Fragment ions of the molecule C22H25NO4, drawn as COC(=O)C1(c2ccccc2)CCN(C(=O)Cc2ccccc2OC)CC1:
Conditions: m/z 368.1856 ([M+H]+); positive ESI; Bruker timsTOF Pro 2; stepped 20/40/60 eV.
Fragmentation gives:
368.187 [100] (C22H26NO4+) / 91.054 [73] (C7H7+) / 220.134 [70] (C13H18NO2+) / 121.065 [70] (C8H9O+) / 160.113 [44] (C11H14N+) / 93.070 [8] (C7H9+) / 308.165 [8] (C20H22NO2+) / 188.107 [4] (C12H14NO+) / 131.086 [3] (C10H11+) / 65.039 [2] (C5H5+)
